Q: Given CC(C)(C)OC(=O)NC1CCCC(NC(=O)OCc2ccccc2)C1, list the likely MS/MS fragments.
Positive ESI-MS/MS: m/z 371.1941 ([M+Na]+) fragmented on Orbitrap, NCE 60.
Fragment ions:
m/z: 70.0649,95.0601,133.0759,202.1089
I(rel): 21,11,9,100
ann: C4H8N+,-,-,-
